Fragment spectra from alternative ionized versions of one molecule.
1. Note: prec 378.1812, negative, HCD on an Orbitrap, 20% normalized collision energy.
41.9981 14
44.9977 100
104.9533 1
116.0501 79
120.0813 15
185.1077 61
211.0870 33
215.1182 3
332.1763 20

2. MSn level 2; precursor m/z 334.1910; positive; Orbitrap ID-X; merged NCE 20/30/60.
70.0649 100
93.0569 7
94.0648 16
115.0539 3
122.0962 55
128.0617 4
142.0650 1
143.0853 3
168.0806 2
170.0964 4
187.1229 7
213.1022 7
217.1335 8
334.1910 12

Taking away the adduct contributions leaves 333.1830 from 378.1812 as [M+HCOO]-, 333.1837 from 334.1910 as [M+H]+.
Q: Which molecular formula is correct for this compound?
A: C21H23N3O
Q: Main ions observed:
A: from the [M+HCOO]- precursor, 332.1763 C21H22N3O-, 211.0870 C13H11N2O-, 185.1077 C12H13N2-, 120.0813 C8H10N-, 116.0501 C8H6N-
Q: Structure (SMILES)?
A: CCc1ccc(NC(=O)N2CCCC2C(C#N)c2ccccc2)cc1
